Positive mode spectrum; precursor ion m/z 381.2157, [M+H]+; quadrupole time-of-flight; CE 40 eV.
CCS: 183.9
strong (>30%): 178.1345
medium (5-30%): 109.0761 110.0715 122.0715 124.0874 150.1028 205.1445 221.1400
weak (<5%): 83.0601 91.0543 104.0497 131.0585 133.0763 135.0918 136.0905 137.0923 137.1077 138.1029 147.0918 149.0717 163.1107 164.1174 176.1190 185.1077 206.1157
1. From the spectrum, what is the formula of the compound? C19H24N8O
2. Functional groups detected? amide, aniline nitrogen, benzene ring, piperidine, pyrazole
3. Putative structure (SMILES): Cc1cc(N2CCCC(NC(=O)Cn3nnc(-c4ccccc4)n3)C2)n(C)n1
